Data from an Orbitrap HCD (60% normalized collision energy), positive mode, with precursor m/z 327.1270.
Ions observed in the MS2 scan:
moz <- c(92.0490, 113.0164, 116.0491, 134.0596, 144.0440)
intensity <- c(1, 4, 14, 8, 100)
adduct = [M+H]+
neutral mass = 326.1201
precursor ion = C17H19N4OS+
fragments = 144.0440 C9H6NO+; 116.0491 C8H6N+; 113.0164 C4H5N2S+
formula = C17H18N4OS
rdbe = 11
smiles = [nH]1ccc2ccc(C(=O)NC3CCN(c4nccs4)CC3)cc12
